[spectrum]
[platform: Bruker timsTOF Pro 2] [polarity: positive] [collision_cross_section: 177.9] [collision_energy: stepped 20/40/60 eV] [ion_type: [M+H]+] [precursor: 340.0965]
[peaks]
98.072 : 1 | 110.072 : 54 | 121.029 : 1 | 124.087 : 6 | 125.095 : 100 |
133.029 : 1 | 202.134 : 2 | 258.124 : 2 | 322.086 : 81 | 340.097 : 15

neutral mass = 339.0889
neutral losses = H2O (water) to 322.086
formula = C14H17N3O5S
groups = carboxylic acid; phenol; aniline nitrogen; sulfonamide; benzene ring; pyrazole
smiles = CCc1cc(NS(=O)(=O)c2cc(C)cc(C(=O)O)c2O)nn1C
